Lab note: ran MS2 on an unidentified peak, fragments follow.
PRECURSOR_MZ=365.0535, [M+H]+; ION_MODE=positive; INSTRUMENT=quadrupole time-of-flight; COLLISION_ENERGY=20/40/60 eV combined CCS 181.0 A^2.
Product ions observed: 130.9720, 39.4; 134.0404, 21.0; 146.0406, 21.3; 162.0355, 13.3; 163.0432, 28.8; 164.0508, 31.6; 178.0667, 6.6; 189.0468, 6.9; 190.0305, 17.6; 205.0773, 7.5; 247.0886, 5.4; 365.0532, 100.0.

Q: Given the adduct [M+H]+, what is the neutral mass? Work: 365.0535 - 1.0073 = 364.0462 Da.
Considering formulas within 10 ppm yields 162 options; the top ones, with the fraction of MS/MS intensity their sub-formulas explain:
C11H9F4N6O2P +0.4 ppm, 100%
C15H13FN4O2S2 -0.5 ppm, 100%
C17H14ClFN2O2S +3.8 ppm, 100%
Coverage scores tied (C17H14ClFN2O2S, C11H9F4N6O2P); formula set to C17H14ClFN2O2S (+3.8 ppm, RDBE 11).
Fragment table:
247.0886 C13H12FN2O2+, loss of C4H3ClS
205.0773 C11H10FN2O+, loss of C6H5ClOS
190.0305 C10H5FNO2+, loss of C7H10ClNS
164.0508 C9H7FNO+, loss of C8H8ClNOS
162.0355 C9H5FNO+, loss of C8H10ClNOS
146.0406 C9H5FN+, loss of C8H10ClNO2S
134.0404 C8H5FN+, loss of C9H10ClNO2S
130.9720 C5H4ClS+, loss of C12H11FN2O2
Substructure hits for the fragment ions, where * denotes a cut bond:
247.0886 *CN(CC)C(=O)c1cc(=O)[nH]c2cc(F)ccc12
190.0305 *C(=O)c1cc(=O)[nH]c2cc(F)ccc12
164.0508 *c1cc(=O)[nH]c2cc(F)ccc12
162.0355 *c1cc(=O)[nH]c2cc(F)ccc12
Our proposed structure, CCN(Cc1ccc(Cl)s1)C(=O)c1cc(=O)[nH]c2cc(F)ccc12, matches the formula C17H14ClFN2O2S.
